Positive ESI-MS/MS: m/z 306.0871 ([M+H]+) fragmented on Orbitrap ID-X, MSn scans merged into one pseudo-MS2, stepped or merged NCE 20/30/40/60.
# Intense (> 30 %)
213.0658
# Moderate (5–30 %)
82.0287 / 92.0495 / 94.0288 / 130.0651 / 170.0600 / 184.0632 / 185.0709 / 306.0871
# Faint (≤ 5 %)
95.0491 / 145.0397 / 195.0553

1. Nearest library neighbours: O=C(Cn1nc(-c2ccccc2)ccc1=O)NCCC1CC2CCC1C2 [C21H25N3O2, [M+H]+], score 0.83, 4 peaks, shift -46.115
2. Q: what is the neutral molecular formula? C17H11N3O3
3. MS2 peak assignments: 213.0658 C12H9N2O2+, 195.0553 C12H7N2O+, 185.0709 C11H9N2O+, 184.0632 C11H8N2O+, 145.0397 C8H5N2O+, 94.0288 C5H4NO+
4. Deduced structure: O=c1c2ccccc2nc(-c2ccco2)n1N=Cc1ccco1
